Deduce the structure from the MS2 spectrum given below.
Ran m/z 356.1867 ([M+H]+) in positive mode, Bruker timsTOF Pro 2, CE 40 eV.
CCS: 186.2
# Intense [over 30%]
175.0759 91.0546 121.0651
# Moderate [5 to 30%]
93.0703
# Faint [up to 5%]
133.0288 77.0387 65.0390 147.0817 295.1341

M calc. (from [M+H]+): 356.1867 - 1.0073 = 355.1794 Da
43 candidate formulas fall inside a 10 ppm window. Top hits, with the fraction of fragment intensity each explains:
C18H26FNO5 -0.2 ppm, 100%
C14H25N7O2S +1.1 ppm, 100%
C21H25NO4 +3.0 ppm, 100%
C19H22FN5O -4.0 ppm, 100%
C16H26ClN5O2 +5.4 ppm, 100%
Fragment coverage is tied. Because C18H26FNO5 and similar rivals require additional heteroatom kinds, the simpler C21H25NO4 is chosen (+3.0 ppm; RDBE 10).
Peak-by-peak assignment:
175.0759 C11H11O2+, loss of C10H15NO2
133.0288 C8H5O2+, loss of C13H21NO2
121.0651 C8H9O+, loss of C13H17NO3
93.0703 C7H9+, loss of C14H17NO4
91.0546 C7H7+, loss of C14H19NO4; benzyl/tropylium
Each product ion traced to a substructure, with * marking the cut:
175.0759 *C(=O)c1ccc2c(c1)C(C)(C)CO2
121.0651 *Cc1ccccc1OC
93.0703 *Cc1ccccc1*
91.0546 *Cc1ccccc1*
With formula C21H25NO4, the structure that explains the spectrum is COc1ccccc1CN(CCO)C(=O)c1ccc2c(c1)C(C)(C)CO2.
